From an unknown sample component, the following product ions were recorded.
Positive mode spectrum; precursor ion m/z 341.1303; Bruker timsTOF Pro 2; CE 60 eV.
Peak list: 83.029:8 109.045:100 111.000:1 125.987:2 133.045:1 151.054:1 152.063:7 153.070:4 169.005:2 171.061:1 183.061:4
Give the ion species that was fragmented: [M+H]+. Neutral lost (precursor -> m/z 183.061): C6H10N2O3. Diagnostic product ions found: 109.045 = fluorobenzyl. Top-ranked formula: C19H17FN2O3. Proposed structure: O(Cc1ccc(F)cc1)c1cccc(C(=O)Nc2c(C)noc2C)c1. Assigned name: N-(3,5-dimethyl-1,2-oxazol-4-yl)-3-[(4-fluorophenyl)methoxy]benzamide.
